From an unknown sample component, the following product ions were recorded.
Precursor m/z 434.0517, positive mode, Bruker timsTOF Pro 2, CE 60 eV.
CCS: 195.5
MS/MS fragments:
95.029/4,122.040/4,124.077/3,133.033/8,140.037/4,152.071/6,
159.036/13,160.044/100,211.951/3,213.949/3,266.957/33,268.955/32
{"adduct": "[M+H]+", "formula": "C19H17BrFN3O3", "groups": "amide; methoxy; benzene ring; pyrazole; aryl fluoride; aryl bromide", "smiles": "COc1cc(C)c(NC(=O)c2nn(-c3ccccc3F)cc2Br)cc1OC"}
